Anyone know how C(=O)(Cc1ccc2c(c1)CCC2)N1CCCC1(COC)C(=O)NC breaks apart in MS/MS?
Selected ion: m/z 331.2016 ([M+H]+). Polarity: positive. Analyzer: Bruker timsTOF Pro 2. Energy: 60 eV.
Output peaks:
mz = [114.0918, 131.0862, 82.0654, 91.0547, 116.0627, 129.0707, 115.0549, 85.0655]
intensity = [100, 81, 41, 29, 19, 8, 8, 6]
ion = ["C6H12NO+", "C10H11+", "C5H8N+", "C7H7+", "C9H8+", "C10H9+", "C9H7+", "C5H9O+"]
